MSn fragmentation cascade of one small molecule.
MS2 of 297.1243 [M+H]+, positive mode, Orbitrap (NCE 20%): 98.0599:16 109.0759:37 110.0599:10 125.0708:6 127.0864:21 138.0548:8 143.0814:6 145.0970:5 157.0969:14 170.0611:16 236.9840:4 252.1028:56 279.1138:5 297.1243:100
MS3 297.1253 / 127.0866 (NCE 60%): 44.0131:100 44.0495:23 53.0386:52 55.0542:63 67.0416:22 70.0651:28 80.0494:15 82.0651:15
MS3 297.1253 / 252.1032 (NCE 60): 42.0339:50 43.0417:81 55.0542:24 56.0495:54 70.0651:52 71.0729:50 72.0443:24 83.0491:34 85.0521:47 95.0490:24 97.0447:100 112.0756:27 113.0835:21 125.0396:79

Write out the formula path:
C14H18FN2O4+, minus C8H7FO3 gives C6H11N2O+
C14H18FN2O4+, minus CH3NO gives C13H15FNO3+
Q: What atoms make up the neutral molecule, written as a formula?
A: C14H17FN2O4
Q: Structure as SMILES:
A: NC(=O)C1(O)CCN(C(=O)COc2ccccc2F)CC1
